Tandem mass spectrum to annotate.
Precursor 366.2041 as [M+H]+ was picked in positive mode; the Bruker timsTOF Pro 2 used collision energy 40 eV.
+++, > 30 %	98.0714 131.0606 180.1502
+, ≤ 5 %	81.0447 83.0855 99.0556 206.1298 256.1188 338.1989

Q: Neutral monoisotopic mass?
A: 365.1964
Q: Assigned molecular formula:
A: C19H23N7O
Q: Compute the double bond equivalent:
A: 12
Q: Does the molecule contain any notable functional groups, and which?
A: amide; benzene ring; pyrazole
Q: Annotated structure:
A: Cn1nc(C2CCCCC2)cc1NC(=O)Cc1ccc(-n2cnnn2)cc1
Q: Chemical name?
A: N-(3-cyclohexyl-1-methyl-1H-pyrazol-5-yl)-2-[4-(1H-1,2,3,4-tetrazol-1-yl)phenyl]acetamide
